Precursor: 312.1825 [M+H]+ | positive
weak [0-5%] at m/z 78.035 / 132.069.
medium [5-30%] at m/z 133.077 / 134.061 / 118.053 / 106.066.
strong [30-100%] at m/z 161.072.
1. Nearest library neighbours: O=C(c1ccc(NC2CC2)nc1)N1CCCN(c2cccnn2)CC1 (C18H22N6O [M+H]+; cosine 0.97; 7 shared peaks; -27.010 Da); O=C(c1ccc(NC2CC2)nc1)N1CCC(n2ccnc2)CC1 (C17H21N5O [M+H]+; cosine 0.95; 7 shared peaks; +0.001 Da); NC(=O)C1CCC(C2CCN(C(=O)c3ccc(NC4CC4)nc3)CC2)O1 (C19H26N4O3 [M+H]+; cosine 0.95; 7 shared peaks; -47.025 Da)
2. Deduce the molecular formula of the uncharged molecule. C17H21N5O
3. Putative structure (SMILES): O=C(c1ccc(NC2CC2)nc1)N1CCCC(c2ccn[nH]2)C1
4. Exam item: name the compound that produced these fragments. N-cyclopropyl-5-[3-(1H-pyrazol-5-yl)piperidine-1-carbonyl]pyridin-2-amine
5. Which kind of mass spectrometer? Bruker timsTOF Pro 2
6. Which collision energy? 40 eV
7. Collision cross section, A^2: 175.7
